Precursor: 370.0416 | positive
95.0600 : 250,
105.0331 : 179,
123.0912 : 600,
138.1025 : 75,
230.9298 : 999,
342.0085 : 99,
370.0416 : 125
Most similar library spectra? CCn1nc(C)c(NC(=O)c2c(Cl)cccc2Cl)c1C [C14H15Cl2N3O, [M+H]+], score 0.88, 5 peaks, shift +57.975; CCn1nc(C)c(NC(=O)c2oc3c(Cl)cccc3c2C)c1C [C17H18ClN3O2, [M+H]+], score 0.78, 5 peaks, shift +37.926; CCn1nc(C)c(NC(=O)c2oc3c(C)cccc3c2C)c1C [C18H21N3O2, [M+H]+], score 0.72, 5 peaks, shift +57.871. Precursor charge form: [M+H]+. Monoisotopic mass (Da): 369.0338. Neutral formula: C14H16IN3O. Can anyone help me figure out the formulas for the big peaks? 342.0085 C12H13IN3O+, 230.9298 C7H4IO+, 123.0912 C7H11N2+, 105.0331 C7H5O+, 95.0600 C5H7N2+. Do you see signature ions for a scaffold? 105.0331 = benzoyl. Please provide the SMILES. CCn1nc(C)c(NC(=O)c2cccc(I)c2)c1C. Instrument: Orbitrap ID-X. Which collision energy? NCE 45%.
